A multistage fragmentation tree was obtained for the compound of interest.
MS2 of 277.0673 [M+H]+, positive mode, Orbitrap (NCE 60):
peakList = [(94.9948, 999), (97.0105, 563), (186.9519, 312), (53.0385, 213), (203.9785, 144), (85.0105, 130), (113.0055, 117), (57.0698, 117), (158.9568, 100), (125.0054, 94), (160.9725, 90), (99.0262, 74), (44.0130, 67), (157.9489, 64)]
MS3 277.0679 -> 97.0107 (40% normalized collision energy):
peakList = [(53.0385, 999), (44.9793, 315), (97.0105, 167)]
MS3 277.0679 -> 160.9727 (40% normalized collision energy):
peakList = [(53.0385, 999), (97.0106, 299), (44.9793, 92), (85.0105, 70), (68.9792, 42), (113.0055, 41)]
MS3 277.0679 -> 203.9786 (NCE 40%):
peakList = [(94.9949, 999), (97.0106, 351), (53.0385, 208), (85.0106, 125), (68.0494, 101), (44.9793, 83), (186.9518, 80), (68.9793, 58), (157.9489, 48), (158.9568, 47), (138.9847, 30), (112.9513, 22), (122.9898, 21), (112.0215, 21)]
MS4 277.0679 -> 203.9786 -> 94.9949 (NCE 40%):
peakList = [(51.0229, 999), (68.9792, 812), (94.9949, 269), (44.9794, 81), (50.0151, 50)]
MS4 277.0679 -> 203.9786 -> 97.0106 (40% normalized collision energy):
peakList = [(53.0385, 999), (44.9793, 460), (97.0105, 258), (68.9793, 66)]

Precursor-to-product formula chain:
C10H17N2O3S2+ -(C5H12N2O3S)-> C5H5S+
C10H17N2O3S2+ -(C5H12N2O)-> C5H5O2S2+
C10H17N2O3S2+ -(C4H11N)-> C6H6NO3S2+ -(CH3NO3S)-> C5H3S+
C10H17N2O3S2+ -(C4H11N)-> C6H6NO3S2+ -(CHNO3S)-> C5H5S+
Q: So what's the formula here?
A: C10H16N2O3S2
Q: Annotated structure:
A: CCC(C)NC(=O)c1cc(S(N)(=O)=O)c(C)s1
